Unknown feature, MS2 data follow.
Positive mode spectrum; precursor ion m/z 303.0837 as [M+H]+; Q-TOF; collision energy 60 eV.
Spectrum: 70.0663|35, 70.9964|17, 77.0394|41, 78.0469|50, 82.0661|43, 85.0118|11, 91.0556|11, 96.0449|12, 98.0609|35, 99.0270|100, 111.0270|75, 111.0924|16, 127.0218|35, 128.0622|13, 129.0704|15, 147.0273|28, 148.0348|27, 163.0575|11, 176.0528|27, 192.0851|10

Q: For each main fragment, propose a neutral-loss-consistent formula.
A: 111.0270 C6H7S+, 99.0270 C5H7S+, 98.0609 C5H8NO+, 82.0661 C5H8N+, 70.0663 C4H8N+
Q: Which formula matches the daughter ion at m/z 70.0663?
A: C4H8N+
Q: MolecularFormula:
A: C12H18N2O3S2
Q: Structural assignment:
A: Cc1cc(C)c(S(=O)(=O)N2CCC(C(=O)NC)C2)s1
Q: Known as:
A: 1-[(3,5-dimethylthiophen-2-yl)sulfonyl]-N-methylpyrrolidine-3-carboxamide
